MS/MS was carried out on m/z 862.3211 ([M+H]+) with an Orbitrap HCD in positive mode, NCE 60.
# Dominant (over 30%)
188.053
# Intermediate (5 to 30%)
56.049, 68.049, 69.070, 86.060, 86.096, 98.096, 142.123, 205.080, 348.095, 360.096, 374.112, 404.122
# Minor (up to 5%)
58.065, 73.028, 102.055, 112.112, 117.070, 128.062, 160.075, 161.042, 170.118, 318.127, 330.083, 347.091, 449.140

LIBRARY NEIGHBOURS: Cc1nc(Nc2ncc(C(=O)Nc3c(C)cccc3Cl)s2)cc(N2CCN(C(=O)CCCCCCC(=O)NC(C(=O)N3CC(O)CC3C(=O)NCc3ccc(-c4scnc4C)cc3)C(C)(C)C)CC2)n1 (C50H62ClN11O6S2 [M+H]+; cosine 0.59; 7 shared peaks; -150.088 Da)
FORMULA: C43H46F3N7O7S
SMILES: Cc1ncsc1-c1ccc(CNC(=O)C2CC(O)CN2C(=O)C(NC(=O)COCCOc2ccc(-c3cc(Nc4ccc(OC(F)(F)F)cc4)ncn3)cc2)C(C)(C)C)cc1
